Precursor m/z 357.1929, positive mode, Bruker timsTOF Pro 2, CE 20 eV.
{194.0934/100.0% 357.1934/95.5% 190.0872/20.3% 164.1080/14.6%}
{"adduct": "[M+H]+", "formula": "C19H24N4O3", "smiles": "C1OCCC1Cn1nccc1NC(=O)N1CCc2ccc(OC)cc2C1"}
